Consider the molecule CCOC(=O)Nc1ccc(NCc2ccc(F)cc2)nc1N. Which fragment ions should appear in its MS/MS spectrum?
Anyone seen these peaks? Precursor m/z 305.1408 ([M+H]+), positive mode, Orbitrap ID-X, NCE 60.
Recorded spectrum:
80.0368:2 83.0290:3 107.0478:5[C5H5N3+] 109.0447:100[C7H6F+] 122.0587:20[C5H6N4+] 123.0666:20[C5H7N4+] 124.0744:31[C5H8N4+] 150.0538:52[C6H6N4O+]
